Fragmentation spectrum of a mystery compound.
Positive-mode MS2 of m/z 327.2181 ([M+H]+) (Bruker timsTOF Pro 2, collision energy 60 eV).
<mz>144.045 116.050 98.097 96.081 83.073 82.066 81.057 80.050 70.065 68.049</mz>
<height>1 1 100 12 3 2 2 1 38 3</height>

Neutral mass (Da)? 326.2107. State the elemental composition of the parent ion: C19H27N4O+. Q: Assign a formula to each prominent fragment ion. 98.097 C6H12N+; 96.081 C6H10N+; 70.065 C4H8N+. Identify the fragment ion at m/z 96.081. C6H10N+. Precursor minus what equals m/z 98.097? C13H15N3O. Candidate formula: C19H26N4O. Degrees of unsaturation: 9. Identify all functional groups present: amide; tertiary amine; nitrile; benzene ring; piperidine; piperazine. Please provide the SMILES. c1(C(=O)N2CCN(C3CCCN(C)C3)CC2)ccc(C#N)cc1C.
